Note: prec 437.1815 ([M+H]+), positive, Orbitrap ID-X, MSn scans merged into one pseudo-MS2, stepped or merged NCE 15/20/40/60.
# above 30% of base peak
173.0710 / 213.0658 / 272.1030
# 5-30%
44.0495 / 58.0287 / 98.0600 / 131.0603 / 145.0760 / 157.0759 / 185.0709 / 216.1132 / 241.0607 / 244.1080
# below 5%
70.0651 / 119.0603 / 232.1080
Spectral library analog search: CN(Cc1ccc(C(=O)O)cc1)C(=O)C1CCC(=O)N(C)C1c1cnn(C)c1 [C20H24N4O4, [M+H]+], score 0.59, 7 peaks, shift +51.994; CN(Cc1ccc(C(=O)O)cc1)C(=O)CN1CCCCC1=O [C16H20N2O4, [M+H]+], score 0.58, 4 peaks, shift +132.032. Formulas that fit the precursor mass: C23H24N4O5 (-1.0 ppm), C24H31ClFO2P (+1.8 ppm), C21H29N2O6P (-4.8 ppm); 95 CHNOPSFCl formulas within 5 ppm. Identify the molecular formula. C23H24N4O5. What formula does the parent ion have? C23H25N4O5+. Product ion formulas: 272.1030 C14H14N3O3+; 244.1080 C13H14N3O2+; 241.0607 C13H9N2O3+; 213.0658 C12H9N2O2+; 173.0710 C10H9N2O+; 157.0759 C10H9N2+; 131.0603 C8H7N2+; 44.0495 C2H6N+. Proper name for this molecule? ETHYL 3-(2-{3-[2-(METHYLCARBAMOYL)ETHYL]-2-OXO-1,2-DIHYDROQUINOXALIN-1-YL}ACETAMIDO)BENZOATE. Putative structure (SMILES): CCOC(=O)c1cccc(NC(=O)Cn2c(=O)c(CCC(=O)NC)nc3ccccc32)c1.
